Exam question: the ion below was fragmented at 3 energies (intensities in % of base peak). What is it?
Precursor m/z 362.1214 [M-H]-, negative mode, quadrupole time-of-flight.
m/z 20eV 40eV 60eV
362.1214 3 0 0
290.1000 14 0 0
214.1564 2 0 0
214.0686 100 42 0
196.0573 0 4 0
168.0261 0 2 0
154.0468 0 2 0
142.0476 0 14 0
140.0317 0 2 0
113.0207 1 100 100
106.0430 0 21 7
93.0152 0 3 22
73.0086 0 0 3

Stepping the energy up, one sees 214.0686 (C10H10F2NO2-) lose its lead to 113.0207 (C6H3F2-).
1. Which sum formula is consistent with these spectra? C19H19F2NO4
2. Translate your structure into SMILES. COc1ccc(CC(=O)N(CCC(=O)O)Cc2ccc(F)c(F)c2)cc1
3. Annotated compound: 3-{N-[(3,4-difluorophenyl)methyl]-2-(4-methoxyphenyl)acetamido}propanoic acid
